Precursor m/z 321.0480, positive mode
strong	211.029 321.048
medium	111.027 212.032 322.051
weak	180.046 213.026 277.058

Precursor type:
[M+H]+
Which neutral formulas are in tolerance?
C13H12N4O2S2 (+1.7 ppm), C10H10F6N2OS (-3.4 ppm), C12H14ClF5S (-5.5 ppm); 99 CHNOPSFCl formulas within 10 ppm
Empirical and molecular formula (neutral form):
C13H12N4O2S2
Determine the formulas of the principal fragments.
211.029 C7H7N4O2S+, 111.027 C6H7S+
Assigned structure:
Cc1nc(-c2nnc[nH]2)sc1C(=O)OCCc1cccs1
MS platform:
Bruker timsTOF Pro 2
CE:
20 eV
Collision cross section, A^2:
171.5
